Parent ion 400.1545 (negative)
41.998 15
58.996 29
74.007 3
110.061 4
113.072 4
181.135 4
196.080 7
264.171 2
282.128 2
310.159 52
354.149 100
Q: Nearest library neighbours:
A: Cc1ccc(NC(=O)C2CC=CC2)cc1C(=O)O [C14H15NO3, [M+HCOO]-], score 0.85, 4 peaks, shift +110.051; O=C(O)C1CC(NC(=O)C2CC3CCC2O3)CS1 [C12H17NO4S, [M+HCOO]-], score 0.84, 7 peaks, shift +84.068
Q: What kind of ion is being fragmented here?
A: [M+HCOO]-
Q: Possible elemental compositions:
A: C16H25N3O4S (-0.8 ppm), C16H31ClFNS2 (-2.1 ppm), C10H26N7O3PS (+2.1 ppm), C13H23F2N3O6 (+2.3 ppm); 29 CHNOPSFCl formulas within 5 ppm
Q: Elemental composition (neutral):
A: C16H25N3O4S
Q: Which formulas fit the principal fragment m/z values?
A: 354.149 C16H24N3O4S-; 310.159 C15H24N3O2S-; 196.080 C10H14NOS-; 181.135 C10H17N2O-; 113.072 C5H9N2O-; 110.061 C6H8NO-; 58.996 C2H3S-; 41.998 CNO-
Q: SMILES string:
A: C1(NC(=O)C2CCN(C(=O)N3CCCC3)CC2)CSC(C(=O)O)C1
Q: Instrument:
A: Orbitrap ID-X, MSn scans merged into one pseudo-MS2
Q: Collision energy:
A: stepped or merged NCE 15/20/40/60
